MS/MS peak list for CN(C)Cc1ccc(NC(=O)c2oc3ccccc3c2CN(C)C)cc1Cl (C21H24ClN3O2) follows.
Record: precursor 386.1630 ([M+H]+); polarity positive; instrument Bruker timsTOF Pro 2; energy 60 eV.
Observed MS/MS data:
| m/z | rel. int. | ion |
|---|---|---|
| 102.0470 | 24 | C8H6+ |
| 103.0543 | 15 | C8H7+ |
| 130.0423 | 20 |  |
| 131.0494 | 14 | C9H7O+ |
| 158.0369 | 19 |  |
| 159.0449 | 72 | C10H7O2+ |
| 166.0071 | 8 | C8H5ClNO+ |
| 205.0650 | 10 |  |
| 218.0731 | 14 |  |
| 219.0790 | 8 |  |
| 232.0756 | 12 |  |
| 233.0836 | 17 |  |
| 234.0897 | 10 |  |
| 260.0705 | 100 | C17H10NO2+ |
| 267.0440 | 24 |  |
| 268.0513 | 16 |  |
CCS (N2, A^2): 204.0
